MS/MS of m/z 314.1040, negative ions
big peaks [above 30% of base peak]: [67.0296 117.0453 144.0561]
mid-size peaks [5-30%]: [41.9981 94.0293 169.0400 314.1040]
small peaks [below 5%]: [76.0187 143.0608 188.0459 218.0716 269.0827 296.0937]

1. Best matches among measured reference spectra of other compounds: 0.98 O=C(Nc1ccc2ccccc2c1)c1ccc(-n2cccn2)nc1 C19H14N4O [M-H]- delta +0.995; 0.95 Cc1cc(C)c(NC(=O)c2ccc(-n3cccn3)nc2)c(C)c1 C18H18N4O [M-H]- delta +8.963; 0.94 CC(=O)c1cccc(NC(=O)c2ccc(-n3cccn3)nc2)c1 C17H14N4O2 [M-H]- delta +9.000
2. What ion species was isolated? [M-H]-
3. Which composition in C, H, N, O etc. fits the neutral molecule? C18H13N5O
4. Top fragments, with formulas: 169.0400 C10H5N2O-, 144.0561 C8H6N3-, 143.0608 C9H7N2-, 67.0296 C3H3N2-, 41.9981 CNO-
5. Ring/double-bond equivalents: 15
6. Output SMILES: O=C(Nc1cccc2ncccc12)c1ccc(-n2cccn2)nc1
7. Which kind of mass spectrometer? Orbitrap ID-X
8. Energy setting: NCE 45%
